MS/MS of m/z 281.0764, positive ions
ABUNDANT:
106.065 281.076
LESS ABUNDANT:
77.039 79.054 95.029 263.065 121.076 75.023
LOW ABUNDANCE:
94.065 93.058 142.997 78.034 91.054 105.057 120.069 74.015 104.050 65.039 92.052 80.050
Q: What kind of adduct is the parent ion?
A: [M+H]+
Q: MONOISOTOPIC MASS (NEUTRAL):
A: 280.0682
Q: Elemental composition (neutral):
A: C13H13FN2O2S
Q: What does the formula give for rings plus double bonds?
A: 8
Q: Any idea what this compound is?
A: 4-fluoro-N-[(3-methylpyridin-2-yl)methyl]benzene-1-sulfonamide
Q: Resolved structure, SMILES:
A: c1ccnc(CNS(=O)(=O)c2ccc(F)cc2)c1C
Q: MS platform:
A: Bruker timsTOF Pro 2
Q: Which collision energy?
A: 20/40/60 eV combined
Q: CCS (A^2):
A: 160.1
